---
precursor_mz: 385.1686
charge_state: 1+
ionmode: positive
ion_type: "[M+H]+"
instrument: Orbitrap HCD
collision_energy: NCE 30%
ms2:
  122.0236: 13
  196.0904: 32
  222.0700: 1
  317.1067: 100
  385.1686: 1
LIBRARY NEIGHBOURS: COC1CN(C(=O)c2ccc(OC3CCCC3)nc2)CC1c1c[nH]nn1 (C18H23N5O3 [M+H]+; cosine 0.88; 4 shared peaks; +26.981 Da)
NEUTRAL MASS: 384.1620
FORMULA: C20H24N4O2S
FRAGMENTS: 317.1067 C15H17N4O2S+, 196.0904 C9H14N3S+, 122.0236 C6H4NO2+
GROUPS: amide; pyridine; pyrrolidine; thiazole
SMILES: O=C(c1ccc(OC2CCCC2)nc1)N1CC2CN(c3nccs3)CC2C1
